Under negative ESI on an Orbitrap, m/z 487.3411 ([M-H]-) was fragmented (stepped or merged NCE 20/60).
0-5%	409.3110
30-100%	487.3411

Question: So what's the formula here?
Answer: C30H48O5
Question: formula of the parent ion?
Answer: C30H47O5-
Question: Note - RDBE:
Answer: 7
Question: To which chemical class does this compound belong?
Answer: Lipids and lipid-like molecules > Prenol lipids > Triterpenoids
Question: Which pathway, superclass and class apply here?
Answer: Terpenoids > Triterpenoids
Question: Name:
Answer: Asiatic acid
Question: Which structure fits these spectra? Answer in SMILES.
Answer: CC1CCC2(C(=O)O)CCC3(C)C(=CCC4C5(C)CC(O)C(O)C(C)(CO)C5CCC43C)C2C1C
Question: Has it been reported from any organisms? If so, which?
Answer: Centella asiatica, Shorea robusta, Actinidia chinensis, Terminalia catappa, among others
